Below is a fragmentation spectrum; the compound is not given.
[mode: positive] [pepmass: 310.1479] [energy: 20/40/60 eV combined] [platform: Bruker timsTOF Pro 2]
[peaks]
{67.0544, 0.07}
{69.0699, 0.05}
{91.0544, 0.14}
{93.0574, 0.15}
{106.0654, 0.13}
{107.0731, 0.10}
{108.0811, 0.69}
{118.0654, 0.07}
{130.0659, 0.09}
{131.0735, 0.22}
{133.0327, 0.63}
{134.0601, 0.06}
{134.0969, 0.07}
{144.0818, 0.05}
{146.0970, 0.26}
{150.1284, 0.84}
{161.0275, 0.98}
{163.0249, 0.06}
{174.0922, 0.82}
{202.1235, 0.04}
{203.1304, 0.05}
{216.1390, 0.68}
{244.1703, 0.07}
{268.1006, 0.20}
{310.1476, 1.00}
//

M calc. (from [M+H]+): 310.1479 - 1.0073 = 309.1406 Da
formula_candidates=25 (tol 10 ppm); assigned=C16H23NO3S; error=+2.5 ppm; rdbe=6
MS2 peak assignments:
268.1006 C13H18NO3S+, loss of propene (C3H6)
216.1390 C14H18NO+, loss of C2H6O2S
174.0922 C11H12NO+, loss of C5H12O2S
161.0275 C6H9O3S+, loss of C10H15N
150.1284 C10H16N+, loss of C6H8O3S
146.0970 C10H12N+, loss of C6H12O3S
133.0327 C5H9O2S+, loss of C11H15NO
131.0735 C9H9N+, loss of C7H15O3S
108.0811 C7H10N+, loss of C9H14O3S
The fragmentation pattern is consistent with Cc1ccc(N(C(=O)CC2CCS(=O)(=O)C2)C(C)C)cc1, formula C16H23NO3S.
Mirror-image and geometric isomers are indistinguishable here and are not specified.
